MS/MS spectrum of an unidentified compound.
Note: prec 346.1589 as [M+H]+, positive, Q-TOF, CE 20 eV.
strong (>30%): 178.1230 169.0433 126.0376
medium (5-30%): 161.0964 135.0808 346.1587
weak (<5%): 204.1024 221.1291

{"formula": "C18H23N3O2S", "rdbe": "9", "smiles": "COc1ccc2c(c1)CCCN(C(=O)NC(C)c1ncc(C)s1)C2", "name": "7-methoxy-N-[1-(5-methyl-1,3-thiazol-2-yl)ethyl]-2,3,4,5-tetrahydro-1H-2-benzazepine-2-carboxamide"}
